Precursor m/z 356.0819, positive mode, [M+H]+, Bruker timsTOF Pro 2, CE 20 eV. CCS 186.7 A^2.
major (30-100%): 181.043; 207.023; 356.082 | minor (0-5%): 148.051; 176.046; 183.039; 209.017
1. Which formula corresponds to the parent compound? C16H13N5O3S
2. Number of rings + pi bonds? 13
3. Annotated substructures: amide; benzene ring; thiophene; imidazole; pyrimidine
4. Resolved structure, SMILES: Cc1c(C(=O)Nc2ccc3[nH]c(=O)[nH]c3c2)sc2ncn(C)c(=O)c12
